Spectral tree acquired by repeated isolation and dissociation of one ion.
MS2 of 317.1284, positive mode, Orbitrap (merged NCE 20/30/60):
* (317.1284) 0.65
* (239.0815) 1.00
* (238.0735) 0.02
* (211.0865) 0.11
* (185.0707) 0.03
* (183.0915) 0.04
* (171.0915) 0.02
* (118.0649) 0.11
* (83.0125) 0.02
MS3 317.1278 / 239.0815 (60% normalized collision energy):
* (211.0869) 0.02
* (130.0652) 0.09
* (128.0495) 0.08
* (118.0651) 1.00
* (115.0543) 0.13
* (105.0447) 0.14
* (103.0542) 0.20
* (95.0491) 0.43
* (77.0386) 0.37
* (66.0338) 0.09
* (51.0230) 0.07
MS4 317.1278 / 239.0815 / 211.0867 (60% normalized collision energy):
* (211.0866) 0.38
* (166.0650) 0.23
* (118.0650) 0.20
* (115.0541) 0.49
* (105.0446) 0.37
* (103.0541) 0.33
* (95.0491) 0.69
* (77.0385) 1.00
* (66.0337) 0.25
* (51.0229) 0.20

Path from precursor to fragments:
C20H17N2O2+, minus C6H6 gives C14H11N2O2+, minus CO gives C13H11N2O+
Adduct	[M+H]+
Formula	C20H16N2O2
Smiles	Cc1c(C#N)c(O)c(Cc2ccccc2)c(=O)n1-c1ccccc1
